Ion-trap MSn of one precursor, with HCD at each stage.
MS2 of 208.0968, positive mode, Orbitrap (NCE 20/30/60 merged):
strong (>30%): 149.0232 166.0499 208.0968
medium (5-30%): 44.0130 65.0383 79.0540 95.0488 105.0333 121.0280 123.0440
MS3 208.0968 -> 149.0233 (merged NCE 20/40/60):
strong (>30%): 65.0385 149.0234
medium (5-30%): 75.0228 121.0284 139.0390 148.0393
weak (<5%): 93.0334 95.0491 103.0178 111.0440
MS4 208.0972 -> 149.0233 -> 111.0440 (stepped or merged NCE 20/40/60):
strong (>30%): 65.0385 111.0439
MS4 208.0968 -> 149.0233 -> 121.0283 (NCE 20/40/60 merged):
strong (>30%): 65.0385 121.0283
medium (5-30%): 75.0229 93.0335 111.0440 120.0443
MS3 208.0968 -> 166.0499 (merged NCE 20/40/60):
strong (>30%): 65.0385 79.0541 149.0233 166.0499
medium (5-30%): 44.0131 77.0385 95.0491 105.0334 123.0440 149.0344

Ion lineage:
C11H14NO3+ -(C3H9N)-> C8H5O3+ -(CO)-> C7H5O2+
C11H14NO3+ -(C3H6)-> C8H8NO3+
Question: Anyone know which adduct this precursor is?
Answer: [M+H]+
Question: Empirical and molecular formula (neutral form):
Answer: C11H13NO3
Question: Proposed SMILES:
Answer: CC(C)NC(=O)c1ccc(C(=O)O)cc1
Question: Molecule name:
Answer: N-Isopropylterephthalamic acid
